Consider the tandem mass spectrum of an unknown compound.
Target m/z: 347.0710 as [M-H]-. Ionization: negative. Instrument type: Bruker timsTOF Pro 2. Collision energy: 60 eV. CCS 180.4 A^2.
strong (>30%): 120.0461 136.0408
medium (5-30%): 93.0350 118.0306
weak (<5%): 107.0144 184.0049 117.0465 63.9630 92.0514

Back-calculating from [M-H]-, 347.0710 + 1.0073 yields a neutral mass of 348.0783 Da.
113 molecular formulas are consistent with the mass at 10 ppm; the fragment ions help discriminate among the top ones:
C16H16N2O5S +0.8 ppm, 100%
C14H18F2N2O2S2 +1.4 ppm, 100%
C13H17FN2O6S -2.5 ppm, 100%
Result: C16H16N2O5S (+0.8 ppm, RDBE 10). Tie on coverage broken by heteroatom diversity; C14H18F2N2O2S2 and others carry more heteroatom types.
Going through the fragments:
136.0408 C7H6NO2-, loss of C9H9NO3S
120.0461 C7H6NO-, loss of C9H9NO4S
118.0306 C7H4NO-, loss of C9H11NO4S
93.0350 C6H5O-, loss of C10H10N2O4S
Bond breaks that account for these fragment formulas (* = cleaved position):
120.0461 *c1ccc(C(N)=O)cc1
118.0306 *c1ccc(C(N)=O)cc1
Verdict: NC(=O)c1ccc(S(=O)(=O)NCc2ccc3c(c2)OCCO3)cc1 (formula C16H16N2O5S).
